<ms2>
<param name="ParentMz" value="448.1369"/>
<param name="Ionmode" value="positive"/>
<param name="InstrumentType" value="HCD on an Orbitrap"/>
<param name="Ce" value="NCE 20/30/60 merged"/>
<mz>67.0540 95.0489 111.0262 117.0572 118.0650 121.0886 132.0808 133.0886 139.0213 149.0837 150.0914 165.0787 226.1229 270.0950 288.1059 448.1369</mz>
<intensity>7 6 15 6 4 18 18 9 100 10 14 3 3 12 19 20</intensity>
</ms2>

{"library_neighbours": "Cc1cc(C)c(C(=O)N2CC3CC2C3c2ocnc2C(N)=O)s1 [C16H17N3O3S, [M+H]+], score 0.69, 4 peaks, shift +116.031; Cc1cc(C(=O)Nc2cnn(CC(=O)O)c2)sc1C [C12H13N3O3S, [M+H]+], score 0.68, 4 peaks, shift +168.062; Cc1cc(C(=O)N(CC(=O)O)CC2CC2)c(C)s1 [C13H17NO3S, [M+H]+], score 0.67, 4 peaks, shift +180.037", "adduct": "[M+H]+", "formula": "C21H25N3O4S2", "smiles": "Cc1ccc(S(=O)(=O)N(C)c2c(C)ccc(S(=O)(=O)n3nc(C)cc3C)c2C)cc1"}
